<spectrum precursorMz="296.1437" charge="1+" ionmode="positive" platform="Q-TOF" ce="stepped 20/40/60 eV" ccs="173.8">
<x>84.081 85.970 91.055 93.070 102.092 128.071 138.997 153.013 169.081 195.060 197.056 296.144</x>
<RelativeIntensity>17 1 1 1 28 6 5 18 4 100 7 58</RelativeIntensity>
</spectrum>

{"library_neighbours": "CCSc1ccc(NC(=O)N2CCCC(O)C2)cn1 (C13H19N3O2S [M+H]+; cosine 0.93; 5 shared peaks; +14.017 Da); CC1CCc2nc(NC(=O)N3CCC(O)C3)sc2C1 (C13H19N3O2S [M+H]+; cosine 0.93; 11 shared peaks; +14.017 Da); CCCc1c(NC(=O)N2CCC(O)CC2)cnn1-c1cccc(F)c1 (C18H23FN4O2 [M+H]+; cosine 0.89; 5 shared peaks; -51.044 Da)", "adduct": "[M+H]+", "candidate_formulas": "C11H22FN3O3S (-0.6 ppm), C12H26NO3PS (-2.3 ppm), C14H21N3O2S (+3.3 ppm), C10H21N3O7 (-5.2 ppm), C12H23FNO4P (+5.3 ppm); 23 CHNOPSFCl formulas within 10 ppm", "formula": "C14H21N3O2S", "groups": "alcohol, urea, piperidine, thiazole", "smiles": "C1CN(C(=O)Nc2nc3c(s2)CC(C)CC3)CCC1O"}
